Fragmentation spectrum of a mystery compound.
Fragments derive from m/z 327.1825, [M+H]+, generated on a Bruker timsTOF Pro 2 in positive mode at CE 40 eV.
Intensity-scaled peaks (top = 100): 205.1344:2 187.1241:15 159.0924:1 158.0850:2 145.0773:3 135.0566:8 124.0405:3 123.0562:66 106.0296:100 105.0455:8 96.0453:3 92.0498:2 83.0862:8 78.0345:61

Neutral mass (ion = [M+H]+): 327.1825 - 1.0073 = 326.1752 Da.
32 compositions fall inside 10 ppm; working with C18H22N4O2 (+2.9 ppm; RDBE 10).
Identify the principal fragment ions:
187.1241 C12H15N2+, loss of C6H8N2O2
135.0566 C7H7N2O+, loss of C11H16N2O
123.0562 C6H7N2O+, loss of C12H16N2O
106.0296 C6H4NO+, loss of C12H19N3O
105.0455 C6H5N2+, loss of C12H18N2O2
83.0862 C6H11+, loss of C12H12N4O2
78.0345 C5H4N+, loss of C13H19N3O2
Rough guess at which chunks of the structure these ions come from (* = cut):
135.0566 *CNC(=O)c1ccccn1
83.0862 *CC(*)(C)CCC
Everything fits CCCC(C)(CNC(=O)c1ccccn1)NC(=O)c1ccccn1, a C18H22N4O2 molecule.
